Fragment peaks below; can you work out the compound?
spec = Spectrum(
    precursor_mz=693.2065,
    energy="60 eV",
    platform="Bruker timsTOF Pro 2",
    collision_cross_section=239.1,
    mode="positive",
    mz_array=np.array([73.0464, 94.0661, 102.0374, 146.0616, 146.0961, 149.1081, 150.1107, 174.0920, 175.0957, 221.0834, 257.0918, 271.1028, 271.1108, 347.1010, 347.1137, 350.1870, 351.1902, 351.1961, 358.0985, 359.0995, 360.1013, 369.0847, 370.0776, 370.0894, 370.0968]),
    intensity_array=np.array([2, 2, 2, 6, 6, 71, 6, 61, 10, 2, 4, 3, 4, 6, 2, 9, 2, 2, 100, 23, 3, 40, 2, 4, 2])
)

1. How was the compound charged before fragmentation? [2M+Na]+
2. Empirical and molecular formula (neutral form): C16H15F2N3O3
3. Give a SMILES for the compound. O=C1C(N2C(=O)C3CCCN3C2=O)CCN1c1c(F)cccc1F
4. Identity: (7aS)-2-[1-(2,6-difluorophenyl)-2-oxopyrrolidin-3-yl]-hexahydro-1H-pyrrolo[1,2-c]imidazole-1,3-dione
